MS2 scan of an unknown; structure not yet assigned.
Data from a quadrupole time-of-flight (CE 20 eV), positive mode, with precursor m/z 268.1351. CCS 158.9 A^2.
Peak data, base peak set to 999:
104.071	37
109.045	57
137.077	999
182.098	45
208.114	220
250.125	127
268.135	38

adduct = [M+H]+
neutral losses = H2O (water) to 250.125, C2H4O2 (acetic acid) to 208.114
formula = C14H18FNO3
smiles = CC(CC(=O)O)NC(=O)C(C)(C)c1cccc(F)c1
